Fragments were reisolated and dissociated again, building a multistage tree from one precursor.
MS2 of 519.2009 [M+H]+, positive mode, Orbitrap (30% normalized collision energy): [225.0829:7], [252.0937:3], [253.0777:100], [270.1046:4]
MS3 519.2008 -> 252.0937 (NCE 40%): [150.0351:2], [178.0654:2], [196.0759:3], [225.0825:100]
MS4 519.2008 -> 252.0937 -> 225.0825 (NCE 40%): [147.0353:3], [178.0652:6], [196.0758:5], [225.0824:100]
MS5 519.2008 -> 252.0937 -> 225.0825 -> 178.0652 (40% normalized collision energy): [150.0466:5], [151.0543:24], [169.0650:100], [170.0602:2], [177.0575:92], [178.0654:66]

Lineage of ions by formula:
C26H27F4N4O3+ -(C11H16F3NO3)-> C15H11FN3+ -(CHN)-> C14H10FN2+ -(CH2FN)-> C13H8N+
- Elemental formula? C26H26F4N4O3
- Canonical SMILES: C(CC1CC1)(C(N)=O)C(CCC(F)(F)F)C(=O)NC1N=C(c2ccccc2)c2cccc(F)c2NC1=O
